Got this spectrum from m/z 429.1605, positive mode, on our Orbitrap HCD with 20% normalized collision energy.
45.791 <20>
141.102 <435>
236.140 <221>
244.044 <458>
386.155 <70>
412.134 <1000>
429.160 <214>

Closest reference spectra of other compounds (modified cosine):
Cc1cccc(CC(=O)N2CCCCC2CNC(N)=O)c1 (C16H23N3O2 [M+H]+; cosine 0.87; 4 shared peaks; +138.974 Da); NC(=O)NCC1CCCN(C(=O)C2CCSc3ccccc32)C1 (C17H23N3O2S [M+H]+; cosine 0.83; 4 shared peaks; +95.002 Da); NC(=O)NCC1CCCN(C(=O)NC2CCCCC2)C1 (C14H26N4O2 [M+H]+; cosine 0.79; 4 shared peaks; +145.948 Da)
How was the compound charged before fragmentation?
[M+H]+
Which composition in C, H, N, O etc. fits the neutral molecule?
C18H25FN4O5S
Number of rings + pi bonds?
8
Structure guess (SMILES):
NC(=O)N1CCCC(CNC(=O)C2CC(O)CN2S(=O)(=O)c2ccc(F)cc2)C1
